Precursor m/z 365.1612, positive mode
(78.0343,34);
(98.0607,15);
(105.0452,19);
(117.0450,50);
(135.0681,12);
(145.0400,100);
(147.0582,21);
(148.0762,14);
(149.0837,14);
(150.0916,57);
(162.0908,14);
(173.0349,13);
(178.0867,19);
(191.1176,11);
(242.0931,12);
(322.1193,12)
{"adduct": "[M+H]+", "neutral_mass": "364.1535", "formula": "C20H20N4O3", "fragments": "150.0916 C9H12NO+; 145.0400 C8H5N2O+; 117.0450 C7H5N2+", "groups": "amide; methoxy; aniline nitrogen; benzene ring; pyridine; piperazine", "smiles": "C1CN(c2cccc(OC)c2)CCN1C(=O)c1cc(-c2ccccn2)no1", "instrument": "Bruker timsTOF Pro 2", "collision_energy": "40 eV", "ccs": "198.0"}
